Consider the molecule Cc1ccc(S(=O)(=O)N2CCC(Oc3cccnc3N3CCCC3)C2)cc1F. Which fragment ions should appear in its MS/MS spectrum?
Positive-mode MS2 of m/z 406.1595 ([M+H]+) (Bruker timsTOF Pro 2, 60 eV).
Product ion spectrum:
strong (>30%): 123.056 165.103 109.046 163.088
medium (5-30%): 82.030 135.056 111.056 121.041
